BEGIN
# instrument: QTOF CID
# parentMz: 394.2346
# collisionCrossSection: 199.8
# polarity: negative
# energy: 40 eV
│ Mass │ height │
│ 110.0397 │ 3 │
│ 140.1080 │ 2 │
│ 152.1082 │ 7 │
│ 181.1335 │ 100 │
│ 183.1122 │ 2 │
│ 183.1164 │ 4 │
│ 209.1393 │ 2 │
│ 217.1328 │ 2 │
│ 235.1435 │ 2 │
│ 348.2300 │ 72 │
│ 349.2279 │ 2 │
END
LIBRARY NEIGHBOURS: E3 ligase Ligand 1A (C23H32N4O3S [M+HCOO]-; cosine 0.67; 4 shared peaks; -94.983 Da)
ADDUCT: [M+HCOO]-
FORMULA: C19H31N3O3
FRAGMENTS: 348.2300 C19H30N3O3-, 181.1335 C10H17N2O-, 152.1082 C9H14NO-
SMILES: O=C(NCC1CC1)C1CCCN(C(=O)C2CN(C3CCOCC3)C2)C1
